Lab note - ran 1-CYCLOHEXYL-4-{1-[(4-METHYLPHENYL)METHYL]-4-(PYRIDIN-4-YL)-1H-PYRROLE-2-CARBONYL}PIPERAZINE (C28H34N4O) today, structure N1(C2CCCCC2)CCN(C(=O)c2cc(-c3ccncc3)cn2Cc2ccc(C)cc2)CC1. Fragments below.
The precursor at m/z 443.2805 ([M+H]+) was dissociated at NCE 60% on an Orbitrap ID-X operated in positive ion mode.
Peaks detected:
**major** 105.0697,275.1174
**moderate** 87.0915,113.0708,171.0552,260.0939
